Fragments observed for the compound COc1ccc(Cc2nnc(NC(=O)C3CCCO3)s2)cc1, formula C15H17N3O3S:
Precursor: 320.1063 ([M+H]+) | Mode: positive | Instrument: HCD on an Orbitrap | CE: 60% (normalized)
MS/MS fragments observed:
114.0116 100; 71.0487 79; 121.0643 79; 222.0698 24; 58.9947 18
75.0007 16; 43.0540 8; 41.0384 5; 59.9900 3
